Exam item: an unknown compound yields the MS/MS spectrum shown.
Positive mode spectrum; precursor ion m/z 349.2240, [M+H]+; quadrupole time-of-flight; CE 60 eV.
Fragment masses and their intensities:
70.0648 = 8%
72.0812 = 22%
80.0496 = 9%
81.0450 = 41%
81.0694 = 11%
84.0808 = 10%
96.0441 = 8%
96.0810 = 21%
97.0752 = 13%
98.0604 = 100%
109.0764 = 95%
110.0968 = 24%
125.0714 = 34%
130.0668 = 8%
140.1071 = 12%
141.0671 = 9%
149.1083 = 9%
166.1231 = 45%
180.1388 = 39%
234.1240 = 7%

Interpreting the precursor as [M+H]+ gives M = 349.2240 - 1.0073, i.e. 348.2167 Da.
Mass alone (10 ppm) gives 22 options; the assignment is C18H28N4O3, error +1.7 ppm, RDBE 7.
Assign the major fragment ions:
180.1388 C11H18NO+, loss of C7H11N3O2
166.1231 C10H16NO+, loss of C8H13N3O2
125.0714 C6H9N2O+, loss of C12H20N2O2
110.0968 C7H12N+, loss of C11H17N3O3
109.0764 C6H9N2+, loss of C12H20N2O3
98.0604 C5H8NO+, loss of C13H21N3O2
81.0450 C4H5N2+, loss of C14H24N2O3
Note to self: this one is Cn1c(CN2CCC(CC(=O)N3CCCC3)CC2)cc(=O)n(C)c1=O, C18H28N4O3.
